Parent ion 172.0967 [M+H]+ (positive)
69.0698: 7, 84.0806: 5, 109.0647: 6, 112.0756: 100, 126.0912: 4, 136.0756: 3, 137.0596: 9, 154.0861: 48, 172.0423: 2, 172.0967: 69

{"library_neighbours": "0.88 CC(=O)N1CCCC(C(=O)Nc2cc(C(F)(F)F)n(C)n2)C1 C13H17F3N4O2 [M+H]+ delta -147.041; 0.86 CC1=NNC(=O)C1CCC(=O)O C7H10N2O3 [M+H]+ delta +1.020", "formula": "C8H13NO3", "rdbe": "3", "smiles": "O=C(O)CC1CCCCC(=O)N1", "name": "2-(7-oxoazepan-2-yl)acetic acid", "instrument": "Orbitrap ID-X", "collision_energy": "NCE 20%"}
